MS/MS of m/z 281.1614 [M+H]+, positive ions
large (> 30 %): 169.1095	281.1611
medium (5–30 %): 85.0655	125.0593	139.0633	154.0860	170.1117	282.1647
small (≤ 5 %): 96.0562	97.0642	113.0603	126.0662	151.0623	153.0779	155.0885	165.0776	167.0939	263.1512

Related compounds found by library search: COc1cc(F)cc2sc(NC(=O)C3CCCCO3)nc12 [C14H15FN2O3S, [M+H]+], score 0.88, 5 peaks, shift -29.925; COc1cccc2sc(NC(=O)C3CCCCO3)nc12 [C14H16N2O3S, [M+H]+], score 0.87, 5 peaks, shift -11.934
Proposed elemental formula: C13H20N4O3
Exercise: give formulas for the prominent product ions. 169.1095 C7H13N4O+; 85.0655 C5H9O+
SMILES: COc1ncnc(N(C)C)c1NC(=O)C1CCOCC1
Best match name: N-[4-(dimethylamino)-6-methoxypyrimidin-5-yl]oxane-4-carboxamide
Instrument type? Bruker timsTOF Pro 2
Which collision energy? 20/40/60 eV combined
CCS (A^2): 165.9
